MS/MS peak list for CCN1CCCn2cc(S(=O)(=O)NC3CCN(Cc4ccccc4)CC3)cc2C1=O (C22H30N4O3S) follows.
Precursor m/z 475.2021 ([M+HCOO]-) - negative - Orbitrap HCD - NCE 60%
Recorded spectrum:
429.196: 18 = C22H29N4O3S-; 282.091: 8 = C12H16N3O3S-; 256.075: 24 = C10H14N3O3S-; 241.063: 4; 177.103: 10 = C10H13N2O-; 64.970: 2 = HO2S-; 63.962: 24 = O2S-; 44.998: 100.
